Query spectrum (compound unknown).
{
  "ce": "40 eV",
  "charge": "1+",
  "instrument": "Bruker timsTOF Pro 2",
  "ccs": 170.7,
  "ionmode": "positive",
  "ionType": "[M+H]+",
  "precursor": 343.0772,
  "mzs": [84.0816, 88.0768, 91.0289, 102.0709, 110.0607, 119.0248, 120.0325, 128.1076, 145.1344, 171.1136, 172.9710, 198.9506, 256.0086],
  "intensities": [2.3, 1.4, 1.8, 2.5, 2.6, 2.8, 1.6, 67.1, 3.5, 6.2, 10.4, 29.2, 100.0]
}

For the [M+H]+ case the neutral comes to 343.0772 - 1.0073 = 342.0699 Da.
The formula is C13H19BrN4O2 (+2.3 ppm, RDBE 6).
Peak-by-peak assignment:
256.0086 C9H11BrN3O+, loss of morpholine (C4H9NO)
198.9506 C6H4BrN2O+, loss of C7H16N2O
172.9710 C5H6BrN2+, loss of C8H14N2O2
171.1136 C8H15N2O2+, loss of C5H5BrN2
128.1076 C7H14NO+, loss of C6H6BrN3O
Suggested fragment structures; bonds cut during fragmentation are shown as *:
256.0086 *CC(C)NC(=O)Nc1ccncc1Br
198.9506 *C(=O)Nc1ccncc1Br
172.9710 *Nc1ccncc1Br
171.1136 *C(=O)NC(C)CN1CCOCC1
The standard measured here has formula C13H19BrN4O2 and structure CC(CN1CCOCC1)NC(=O)Nc1ccncc1Br.
Spatial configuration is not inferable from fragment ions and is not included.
